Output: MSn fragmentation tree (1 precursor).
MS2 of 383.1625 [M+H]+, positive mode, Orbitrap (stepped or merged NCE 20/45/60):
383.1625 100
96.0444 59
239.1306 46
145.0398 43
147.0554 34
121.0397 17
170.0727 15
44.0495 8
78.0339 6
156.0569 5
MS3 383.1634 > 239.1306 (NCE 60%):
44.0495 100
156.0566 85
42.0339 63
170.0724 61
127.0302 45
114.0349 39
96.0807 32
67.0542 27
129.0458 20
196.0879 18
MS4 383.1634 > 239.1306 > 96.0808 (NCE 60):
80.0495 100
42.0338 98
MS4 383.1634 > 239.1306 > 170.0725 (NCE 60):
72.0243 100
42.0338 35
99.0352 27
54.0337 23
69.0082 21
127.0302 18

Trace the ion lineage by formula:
C19H20FN6O2+ -(C8H4N2O)-> C11H16FN4O+ -(C5H6FN3O)-> C6H10N+
C19H20FN6O2+ -(C8H4N2O)-> C11H16FN4O+ -(C4H7N)-> C7H9FN3O+
{"formula": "C19H19FN6O2", "smiles": "c1c(N2CC3CN(c4nc(C)c(F)c(=O)[nH]4)CC3C2)nc2ccccn2c1=O"}
